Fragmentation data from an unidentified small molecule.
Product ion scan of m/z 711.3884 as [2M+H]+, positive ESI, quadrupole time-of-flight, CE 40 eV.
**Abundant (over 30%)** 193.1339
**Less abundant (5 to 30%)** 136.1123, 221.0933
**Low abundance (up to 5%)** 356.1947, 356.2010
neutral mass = 355.1896
precursor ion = C40H51N6O6+
fragments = 221.0933 C11H13N2O3+, 193.1339 C11H17N2O+, 136.1123 C9H14N+
formula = C20H25N3O3
rdbe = 10
groups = amide, methoxy, urea, benzene ring
smiles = Cc1cc(C)cc(C)c1NC(=O)CNC(=O)NCc1cccc(OC)c1
name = 2-({[(3-methoxyphenyl)methyl]carbamoyl}amino)-N-(2,4,6-trimethylphenyl)acetamide
